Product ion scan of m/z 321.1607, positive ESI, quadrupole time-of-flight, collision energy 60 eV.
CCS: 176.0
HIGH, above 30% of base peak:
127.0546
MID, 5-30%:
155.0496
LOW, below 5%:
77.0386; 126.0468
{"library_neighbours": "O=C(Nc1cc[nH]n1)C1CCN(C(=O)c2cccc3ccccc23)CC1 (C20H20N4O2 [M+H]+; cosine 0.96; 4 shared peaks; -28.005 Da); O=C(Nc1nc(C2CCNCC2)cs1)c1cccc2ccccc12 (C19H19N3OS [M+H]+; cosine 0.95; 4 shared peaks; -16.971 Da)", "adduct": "[M+H]+", "formula": "C20H20N2O2", "smiles": "C#CCNC(=O)C1CCN(C(=O)c2cccc3ccccc23)CC1"}
